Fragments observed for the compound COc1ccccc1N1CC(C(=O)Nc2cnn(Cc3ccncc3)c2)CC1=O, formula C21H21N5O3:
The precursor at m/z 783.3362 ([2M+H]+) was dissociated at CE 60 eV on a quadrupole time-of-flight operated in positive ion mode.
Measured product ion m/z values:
120.047/2 121.053/9 136.076/100 175.099/4
257.104/67 392.172/24
